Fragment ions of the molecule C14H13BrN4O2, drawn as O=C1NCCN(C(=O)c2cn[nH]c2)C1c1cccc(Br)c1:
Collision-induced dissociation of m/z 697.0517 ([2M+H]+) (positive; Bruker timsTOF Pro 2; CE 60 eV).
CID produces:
95.025:9[C4H3N2O+] 138.068:100[C6H8N3O+] 142.004:7 227.018:13[C9H12BrN2+]
